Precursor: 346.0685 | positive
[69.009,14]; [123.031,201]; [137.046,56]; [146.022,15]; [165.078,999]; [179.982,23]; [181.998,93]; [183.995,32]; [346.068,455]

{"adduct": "[M+H]+", "neutral_mass": "345.0604", "formula": "C13H11ClF3N5O", "name": "3-chloro-N-{5H,6H,7H,8H-[1,2,4]triazolo[4,3-a]pyridin-3-yl}-5-(trifluoromethyl)pyridine-2-carboxamide", "smiles": "O=C(Nc1nnc2n1CCCC2)c1ncc(C(F)(F)F)cc1Cl", "instrument": "Bruker timsTOF Pro 2", "collision_energy": "stepped 20/40/60 eV", "ccs": "173.7"}
